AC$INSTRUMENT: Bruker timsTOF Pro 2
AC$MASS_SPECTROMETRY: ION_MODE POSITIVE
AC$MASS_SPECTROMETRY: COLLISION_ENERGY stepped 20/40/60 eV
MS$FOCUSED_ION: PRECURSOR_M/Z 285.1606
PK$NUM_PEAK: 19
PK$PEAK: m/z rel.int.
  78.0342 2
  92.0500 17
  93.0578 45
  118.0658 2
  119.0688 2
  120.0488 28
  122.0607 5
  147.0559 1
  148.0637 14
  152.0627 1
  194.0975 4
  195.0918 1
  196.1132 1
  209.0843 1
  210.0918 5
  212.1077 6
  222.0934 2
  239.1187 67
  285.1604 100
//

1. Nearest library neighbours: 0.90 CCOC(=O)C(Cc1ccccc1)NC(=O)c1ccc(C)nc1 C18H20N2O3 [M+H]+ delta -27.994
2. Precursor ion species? [M+H]+
3. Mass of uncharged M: 284.1525
4. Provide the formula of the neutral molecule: C17H20N2O2
5. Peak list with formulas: 239.1187 C15H15N2O+; 210.0918 C14H12NO+; 148.0637 C8H8N2O+; 122.0607 C7H8NO+; 93.0578 C6H7N+; 92.0500 C6H6N+
6. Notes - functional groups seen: amide; benzene ring; pyridine
7. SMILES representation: CCOC(CNC(=O)c1ccc(C)nc1)c1ccccc1
